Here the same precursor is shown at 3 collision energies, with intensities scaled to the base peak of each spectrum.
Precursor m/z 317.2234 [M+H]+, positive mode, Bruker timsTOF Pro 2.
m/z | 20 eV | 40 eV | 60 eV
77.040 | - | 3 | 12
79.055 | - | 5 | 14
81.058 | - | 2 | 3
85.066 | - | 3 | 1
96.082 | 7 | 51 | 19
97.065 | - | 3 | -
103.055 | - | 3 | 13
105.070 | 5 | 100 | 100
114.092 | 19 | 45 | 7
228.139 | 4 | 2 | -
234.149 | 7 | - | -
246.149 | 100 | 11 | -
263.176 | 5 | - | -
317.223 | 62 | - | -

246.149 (C15H20NO2+) dominates at low energy and 105.070 (C8H9+) at high energy.
1. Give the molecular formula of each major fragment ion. 246.149 C15H20NO2+; 114.092 C6H12NO+; 105.070 C8H9+; 103.055 C8H7+; 96.082 C6H10N+; 79.055 C6H7+; 77.040 C6H5+
2. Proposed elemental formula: C19H28N2O2
3. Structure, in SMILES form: CC(C(=O)N1CCC(CO)(NCC2CC2)CC1)c1ccccc1
4. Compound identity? (2R)-1-{4-[(cyclopropylmethyl)amino]-4-(hydroxymethyl)piperidin-1-yl}-2-phenylpropan-1-one
